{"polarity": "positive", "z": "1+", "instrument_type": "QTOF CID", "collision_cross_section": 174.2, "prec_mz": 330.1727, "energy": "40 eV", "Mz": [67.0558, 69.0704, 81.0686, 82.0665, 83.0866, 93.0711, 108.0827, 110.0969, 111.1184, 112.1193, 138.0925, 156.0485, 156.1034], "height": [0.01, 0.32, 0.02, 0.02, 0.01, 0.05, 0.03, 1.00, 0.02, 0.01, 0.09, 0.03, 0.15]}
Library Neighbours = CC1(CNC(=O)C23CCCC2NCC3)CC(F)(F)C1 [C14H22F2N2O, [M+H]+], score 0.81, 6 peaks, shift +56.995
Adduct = [M+H]+
Candidate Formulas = C16H27NO4S (-2.0 ppm), C12H29ClN3O3P (+5.8 ppm), C14H24FN5OS (-9.5 ppm); 35 CHNOPSFCl formulas within 10 ppm
Formula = C16H27NO4S
Fragments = 156.1034 C8H14NO2+, 110.0969 C7H12N+, 69.0704 C5H9+
Smiles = CC1(CS(=O)(=O)N2CCC3(C(=O)O)CCCC23)CCCCC1
